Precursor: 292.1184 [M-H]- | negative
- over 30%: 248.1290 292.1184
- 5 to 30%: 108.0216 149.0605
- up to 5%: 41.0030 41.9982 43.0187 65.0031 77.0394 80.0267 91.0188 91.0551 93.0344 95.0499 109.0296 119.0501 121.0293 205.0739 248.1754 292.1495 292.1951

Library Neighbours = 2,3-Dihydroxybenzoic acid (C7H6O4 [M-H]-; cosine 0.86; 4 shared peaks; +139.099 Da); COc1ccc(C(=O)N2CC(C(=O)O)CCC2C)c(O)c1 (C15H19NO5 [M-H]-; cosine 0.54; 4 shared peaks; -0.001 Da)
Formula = C15H19NO5
Precursor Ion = C15H18NO5-
Fragments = 248.1290 C14H18NO3-; 149.0605 C9H9O2-; 121.0293 C7H5O2-; 108.0216 C6H4O2-; 41.0030 C2HO-
Smiles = CC(C)C(NC(=O)c1ccc2c(c1)OCCCO2)C(=O)O
Instrument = Orbitrap ID-X, MSn scans merged into one pseudo-MS2
Collision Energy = stepped or merged NCE 20/30/40/60
